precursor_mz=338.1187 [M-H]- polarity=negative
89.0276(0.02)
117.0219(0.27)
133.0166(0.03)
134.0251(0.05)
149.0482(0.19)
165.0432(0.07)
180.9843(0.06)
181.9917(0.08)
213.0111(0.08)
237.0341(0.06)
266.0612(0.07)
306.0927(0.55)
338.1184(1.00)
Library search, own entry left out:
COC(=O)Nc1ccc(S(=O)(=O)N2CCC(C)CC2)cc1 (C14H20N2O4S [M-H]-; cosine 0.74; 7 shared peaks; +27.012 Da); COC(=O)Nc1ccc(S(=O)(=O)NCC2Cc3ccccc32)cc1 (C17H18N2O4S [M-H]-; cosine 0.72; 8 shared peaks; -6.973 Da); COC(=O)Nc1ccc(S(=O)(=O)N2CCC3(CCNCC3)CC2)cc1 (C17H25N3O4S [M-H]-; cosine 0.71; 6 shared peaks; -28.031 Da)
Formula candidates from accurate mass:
C15H21N3O4S (+2.1 ppm), C20H18FNO3 (-3.2 ppm), C20H21NO2S (-9.8 ppm); 60 CHNOPSFCl formulas within 10 ppm
Based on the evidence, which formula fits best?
C15H21N3O4S
Which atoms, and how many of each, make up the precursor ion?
C15H20N3O4S-
double_bond_equivalents:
7
Substructures:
methoxy; secondary amine; sulfonamide; carbamate; benzene ring; pyrrolidine
Which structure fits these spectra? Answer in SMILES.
COC(=O)Nc1ccc(S(=O)(=O)N(C2CC2)C2CCNC2)cc1
Instrument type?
Bruker timsTOF Pro 2
Energy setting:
20/40/60 eV combined
CCS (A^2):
181.1
